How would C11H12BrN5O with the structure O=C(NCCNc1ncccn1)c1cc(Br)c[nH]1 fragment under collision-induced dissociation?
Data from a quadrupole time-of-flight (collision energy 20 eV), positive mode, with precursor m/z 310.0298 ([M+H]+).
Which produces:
m/e  I(rel)  Ion
122.072  42  C6H8N3+
139.098  100  C6H11N4+
165.078  41  C7H9N4O+
214.982  53  C7H8BrN2O+
292.018  6  C11H11BrN5+
310.030  43  C11H13BrN5O+
CCS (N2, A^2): 161.5
